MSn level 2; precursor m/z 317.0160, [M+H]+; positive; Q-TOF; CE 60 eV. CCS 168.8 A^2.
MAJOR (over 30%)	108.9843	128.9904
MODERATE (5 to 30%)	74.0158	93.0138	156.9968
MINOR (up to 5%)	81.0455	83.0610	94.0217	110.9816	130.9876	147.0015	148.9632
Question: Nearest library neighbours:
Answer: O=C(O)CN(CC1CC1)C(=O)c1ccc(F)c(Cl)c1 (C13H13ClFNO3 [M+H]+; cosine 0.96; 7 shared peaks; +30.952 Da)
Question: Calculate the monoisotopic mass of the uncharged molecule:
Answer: 316.0085
Question: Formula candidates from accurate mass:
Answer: C12H10ClFN2O3S (+0.8 ppm), C17H7ClF2O2 (-4.9 ppm), C11H15Cl2FO3S (-5.0 ppm), C13H2F6N2O (+5.0 ppm); 99 CHNOPSFCl formulas within 10 ppm
Question: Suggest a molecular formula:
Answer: C12H10ClFN2O3S
Question: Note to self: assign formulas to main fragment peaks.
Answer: 128.9904 C6H3ClF+, 108.9843 C6H2Cl+, 93.0138 C6H2F+
Question: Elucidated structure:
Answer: O=S(=O)(Cc1nc(C2CC2)no1)c1ccc(F)c(Cl)c1
Question: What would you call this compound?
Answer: 5-[(3-chloro-4-fluorobenzenesulfonyl)methyl]-3-cyclopropyl-1,2,4-oxadiazole
